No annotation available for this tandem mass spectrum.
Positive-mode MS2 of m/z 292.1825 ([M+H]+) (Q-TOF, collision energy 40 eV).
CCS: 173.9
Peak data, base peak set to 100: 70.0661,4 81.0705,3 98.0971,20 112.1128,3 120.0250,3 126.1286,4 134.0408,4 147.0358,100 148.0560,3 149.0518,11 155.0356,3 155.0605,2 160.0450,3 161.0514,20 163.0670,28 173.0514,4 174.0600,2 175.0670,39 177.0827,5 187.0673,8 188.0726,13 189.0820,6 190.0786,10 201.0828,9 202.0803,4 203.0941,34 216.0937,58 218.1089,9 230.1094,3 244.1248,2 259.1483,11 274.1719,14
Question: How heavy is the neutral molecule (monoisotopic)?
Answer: 291.1747
Question: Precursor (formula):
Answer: C16H23FN3O+
Question: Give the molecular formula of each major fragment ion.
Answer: 216.0937 C12H11FN3+; 175.0670 C10H8FN2+; 163.0670 C9H8FN2+; 161.0514 C9H6FN2+; 147.0358 C8H4FN2+
Question: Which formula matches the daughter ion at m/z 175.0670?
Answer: C10H8FN2+
Question: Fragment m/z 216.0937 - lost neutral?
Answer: C4H12O
Question: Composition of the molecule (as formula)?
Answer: C16H22FN3O
Question: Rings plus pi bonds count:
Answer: 7
Question: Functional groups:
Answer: alcohol, tertiary amine, aniline nitrogen, nitrile, benzene ring, piperazine, aryl fluoride
Question: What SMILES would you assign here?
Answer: CC1CN(c2ccc(C#N)cc2F)CCN1CC(C)(C)O
